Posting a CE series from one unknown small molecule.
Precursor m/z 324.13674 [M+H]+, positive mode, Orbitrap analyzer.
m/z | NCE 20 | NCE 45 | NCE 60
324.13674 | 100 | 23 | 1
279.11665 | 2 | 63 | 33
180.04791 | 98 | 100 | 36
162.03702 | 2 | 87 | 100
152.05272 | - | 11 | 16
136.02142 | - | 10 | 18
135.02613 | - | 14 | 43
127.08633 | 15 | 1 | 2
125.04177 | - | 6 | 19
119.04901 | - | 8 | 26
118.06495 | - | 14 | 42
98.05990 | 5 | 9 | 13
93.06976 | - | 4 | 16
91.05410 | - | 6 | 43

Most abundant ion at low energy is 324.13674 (C15H22N3O3S+); at high energy it is 162.03702 (C9H8NS+).
{"fragments": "279.11665 C14H19N2O2S+; 180.04791 C9H10NOS+; 162.03702 C9H8NS+; 152.05272 C8H10NS+; 136.02142 C7H6NS+; 135.02613 C8H7S+; 127.08633 C6H11N2O+; 98.05990 C5H8NO+", "formula": "C15H21N3O3S", "name": "1-(4-cyclopentyl-1,3-thiazole-5-carbonyl)-4-hydroxypiperidine-4-carboxamide", "smiles": "NC(=O)C1(O)CCN(C(=O)c2scnc2C2CCCC2)CC1"}
